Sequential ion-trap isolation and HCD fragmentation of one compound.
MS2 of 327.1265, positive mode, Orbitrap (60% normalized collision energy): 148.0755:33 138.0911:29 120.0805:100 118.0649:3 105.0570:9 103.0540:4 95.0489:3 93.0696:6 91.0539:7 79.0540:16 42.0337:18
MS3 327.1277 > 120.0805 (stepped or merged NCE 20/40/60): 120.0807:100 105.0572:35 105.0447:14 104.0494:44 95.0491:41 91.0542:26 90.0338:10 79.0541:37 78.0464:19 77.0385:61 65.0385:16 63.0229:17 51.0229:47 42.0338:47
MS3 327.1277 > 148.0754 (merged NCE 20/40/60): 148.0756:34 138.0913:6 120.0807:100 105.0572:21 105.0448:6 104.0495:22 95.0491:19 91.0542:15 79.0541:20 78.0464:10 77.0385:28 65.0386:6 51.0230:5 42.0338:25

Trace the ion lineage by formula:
C17H19N4OS+ -(C9H9N3OS)-> C8H10N+
C17H19N4OS+ -(C8H9N3S)-> C9H10NO+
What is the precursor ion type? [M+H]+
What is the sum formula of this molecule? C17H18N4OS
Give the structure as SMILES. Cc1sc(-c2ccn[nH]2)cc1NC(=O)c1cccc(N(C)C)c1
What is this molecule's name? 3-(DIMETHYLAMINO)-N-[2-METHYL-5-(1H-PYRAZOL-5-YL)THIOPHEN-3-YL]BENZAMIDE
